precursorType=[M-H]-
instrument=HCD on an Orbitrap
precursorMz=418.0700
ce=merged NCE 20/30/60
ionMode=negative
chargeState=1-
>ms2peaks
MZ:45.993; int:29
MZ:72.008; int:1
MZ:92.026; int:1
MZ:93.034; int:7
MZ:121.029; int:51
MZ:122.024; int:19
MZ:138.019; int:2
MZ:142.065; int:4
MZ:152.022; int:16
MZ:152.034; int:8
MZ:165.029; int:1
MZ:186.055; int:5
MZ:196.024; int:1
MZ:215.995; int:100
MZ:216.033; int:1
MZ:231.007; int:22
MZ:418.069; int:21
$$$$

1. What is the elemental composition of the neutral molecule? C18H17N3O7S
2. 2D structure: O=C(O)C(Cc1c[nH]c2ccccc12)NS(=O)(=O)c1ccc(OC)c([N+](=O)[O-])c1
